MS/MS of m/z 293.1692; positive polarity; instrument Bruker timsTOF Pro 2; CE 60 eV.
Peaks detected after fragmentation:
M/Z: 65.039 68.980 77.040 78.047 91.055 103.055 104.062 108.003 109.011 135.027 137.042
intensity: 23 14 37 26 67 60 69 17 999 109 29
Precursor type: [M+H]+. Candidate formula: C16H24N2OS. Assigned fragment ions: 135.027 C8H7S+, 109.011 C6H5S+, 104.062 C8H8+, 91.055 C7H7+, 77.040 C6H5+. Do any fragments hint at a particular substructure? 77.040 = phenyl. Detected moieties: amide; tertiary amine; thioether; benzene ring; piperidine. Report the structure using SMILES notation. NC(=O)CCC1CCCN(CCSc2ccccc2)C1.
